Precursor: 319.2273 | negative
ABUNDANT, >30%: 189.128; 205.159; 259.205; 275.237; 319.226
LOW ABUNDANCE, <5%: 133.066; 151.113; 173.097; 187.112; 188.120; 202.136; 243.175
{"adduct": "[M-H]-", "formula": "C20H32O3", "precursor_ion": "C20H31O3-", "fragments": "275.237 C19H31O-; 259.205 C18H27O-; 205.159 C14H21O-; 189.128 C13H17O-; 151.113 C10H15O-", "rdbe": "5", "name": "6-Oxocativic acid", "smiles": "C1(CCC(C)CC(=O)O)C(C)=CC(=O)C2C(C)(C)CCCC12C", "instrument": "Orbitrap ID-X, MSn scans merged into one pseudo-MS2", "collision_energy": "NCE 20/40/45/60 merged"}
